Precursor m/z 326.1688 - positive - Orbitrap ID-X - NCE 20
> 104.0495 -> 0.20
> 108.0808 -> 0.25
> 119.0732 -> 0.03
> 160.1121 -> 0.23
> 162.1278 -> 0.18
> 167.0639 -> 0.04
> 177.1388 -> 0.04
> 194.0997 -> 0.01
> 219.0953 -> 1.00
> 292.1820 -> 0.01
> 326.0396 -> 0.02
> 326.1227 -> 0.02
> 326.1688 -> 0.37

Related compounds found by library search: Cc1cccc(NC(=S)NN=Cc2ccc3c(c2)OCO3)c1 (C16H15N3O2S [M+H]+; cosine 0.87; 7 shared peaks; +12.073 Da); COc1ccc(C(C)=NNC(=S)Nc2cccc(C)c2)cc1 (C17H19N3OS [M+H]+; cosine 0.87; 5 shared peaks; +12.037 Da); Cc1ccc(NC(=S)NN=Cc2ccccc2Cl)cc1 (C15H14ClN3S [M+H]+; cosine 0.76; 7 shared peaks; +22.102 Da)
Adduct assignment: [M+H]+
Formula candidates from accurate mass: C19H23N3S (+0.8 ppm), C14H26F2NO3P (-1.0 ppm), C18H25ClFNO (+2.0 ppm), C16H21F2N3O2 (+4.1 ppm); 14 CHNOPSFCl formulas within 5 ppm
Which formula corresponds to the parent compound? C19H23N3S
SMILES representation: CCCCC(=NNC(=S)Nc1cccc(C)c1)c1ccccc1
